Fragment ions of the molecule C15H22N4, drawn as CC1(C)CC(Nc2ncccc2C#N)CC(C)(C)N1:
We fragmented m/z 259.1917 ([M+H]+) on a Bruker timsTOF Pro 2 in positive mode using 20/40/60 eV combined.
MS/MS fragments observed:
mass_to_charge <- c(76.019, 79.055, 81.071, 84.082, 93.045, 103.030, 120.056, 123.117, 130.041, 140.144, 144.056, 146.072, 159.092, 160.089, 169.076, 170.073, 186.103, 242.166, 259.192)
y <- c(52, 20, 48, 44, 20, 447, 135, 65, 146, 970, 29, 29, 71, 24, 79, 59, 637, 88, 999)
ann <- c("C5H2N+", "C6H7+", "C6H9+", "C5H10N+", "C5H5N2+", "C6H3N2+", "C6H6N3+", "C9H15+", "C7H4N3+", "C9H18N+", "C8H6N3+", "C8H8N3+", "C10H11N2+", "C9H10N3+", "C11H9N2+", "C10H8N3+", "C11H12N3+", "C15H20N3+", "C15H23N4+")
